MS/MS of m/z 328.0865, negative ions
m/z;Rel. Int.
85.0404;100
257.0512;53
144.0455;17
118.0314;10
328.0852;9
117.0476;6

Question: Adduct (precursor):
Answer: [M-H]-
Question: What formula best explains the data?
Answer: C17H16ClN3O2
Question: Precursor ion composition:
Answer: C17H15ClN3O2-
Question: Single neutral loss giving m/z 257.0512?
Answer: C3H5NO
Question: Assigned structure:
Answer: O=C(Nc1ccccc1CN1CCNC1=O)c1cccc(Cl)c1
Question: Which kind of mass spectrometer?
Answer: Bruker timsTOF Pro 2
Question: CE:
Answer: 40 eV
Question: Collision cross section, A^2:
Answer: 177.6
